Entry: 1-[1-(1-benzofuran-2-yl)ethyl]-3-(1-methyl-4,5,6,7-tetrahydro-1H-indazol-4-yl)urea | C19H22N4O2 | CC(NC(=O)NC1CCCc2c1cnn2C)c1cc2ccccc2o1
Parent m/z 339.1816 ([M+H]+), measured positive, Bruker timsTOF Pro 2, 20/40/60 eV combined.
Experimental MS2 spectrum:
{339.183 <50>; 178.099 <18>; 145.065 <6>; 135.092 <100>; 120.069 <2>; 108.082 <2>; 95.062 <6>; 94.066 <5>}
